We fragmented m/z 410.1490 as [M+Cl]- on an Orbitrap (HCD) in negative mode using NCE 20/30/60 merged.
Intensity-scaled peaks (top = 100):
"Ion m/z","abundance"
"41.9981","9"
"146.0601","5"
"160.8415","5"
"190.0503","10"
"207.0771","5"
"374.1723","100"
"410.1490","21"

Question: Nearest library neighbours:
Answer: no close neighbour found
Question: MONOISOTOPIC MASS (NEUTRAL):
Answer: 375.1794
Question: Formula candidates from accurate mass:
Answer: C19H25N3O5 (+0.5 ppm), C19H31ClFNOS (-0.8 ppm), C22H30ClNS (+2.3 ppm), C12H22F5N7O (-2.7 ppm), C16H32ClF2NO2S (-3.8 ppm); 34 CHNOPSFCl formulas within 5 ppm
Question: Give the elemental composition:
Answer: C19H25N3O5
Question: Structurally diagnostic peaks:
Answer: 41.9981 = cyanate
Question: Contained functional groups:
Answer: amide; lactam; methoxy; benzene ring
Question: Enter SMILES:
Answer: c1cc(OC)cc(C(=O)NCC(=O)NC2CCC(=O)NC2C2CCCO2)c1
Question: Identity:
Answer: 2-[(3-methoxyphenyl)formamido]-N-[6-oxo-2-(oxolan-2-yl)piperidin-3-yl]acetamide
